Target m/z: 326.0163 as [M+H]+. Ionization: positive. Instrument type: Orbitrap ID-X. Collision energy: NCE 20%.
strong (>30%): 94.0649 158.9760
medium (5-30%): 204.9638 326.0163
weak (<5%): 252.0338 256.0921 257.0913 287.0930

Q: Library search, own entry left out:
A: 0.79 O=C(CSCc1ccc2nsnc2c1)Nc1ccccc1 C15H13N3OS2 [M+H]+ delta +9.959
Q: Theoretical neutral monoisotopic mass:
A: 325.0095
Q: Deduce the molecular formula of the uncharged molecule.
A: C15H13Cl2NOS
Q: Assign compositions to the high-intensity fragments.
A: 204.9638 C8H7Cl2S+; 158.9760 C7H5Cl2+; 94.0649 C6H8N+
Q: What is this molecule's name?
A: 2-[(2,6-dichlorobenzyl)sulfanyl]-N-phenylacetamide
Q: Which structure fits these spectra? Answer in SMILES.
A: O=C(CSCc1c(Cl)cccc1Cl)Nc1ccccc1
